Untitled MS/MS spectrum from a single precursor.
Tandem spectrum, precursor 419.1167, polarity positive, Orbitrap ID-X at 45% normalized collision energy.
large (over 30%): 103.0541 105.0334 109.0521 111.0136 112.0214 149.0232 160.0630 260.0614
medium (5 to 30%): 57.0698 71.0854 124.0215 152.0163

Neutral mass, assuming [M+H]+: 419.1167 - 1.0073 = 418.1094 Da.
Formula: C22H18N4O3S, -1.3 ppm, RDBE 16 (one of 118 candidates at 5 ppm).
The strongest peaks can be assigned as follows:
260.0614 C13H12N2O2S+, loss of C9H7N2O
160.0630 C9H8N2O+, loss of C13H11N2O2S
152.0163 C7H6NOS+, loss of C15H13N3O2
112.0214 C5H6NS+, loss of C17H13N3O3
111.0136 C5H5NS+, loss of C17H14N3O3
109.0521 C6H7NO+, loss of C16H12N3O2S
105.0334 C7H5O+, loss of C15H14N4O2S
Best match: N-{4-[(5-PHENYL-1,3,4-OXADIAZOL-2-YL)METHOXY]PHENYL}-2-(PYRIDIN-4-YLSULFANYL)ACETAMIDE (C22H18N4O3S), SMILES c1ccccc1-c1nnc(COc2ccc(NC(=O)CSc3ccncc3)cc2)o1
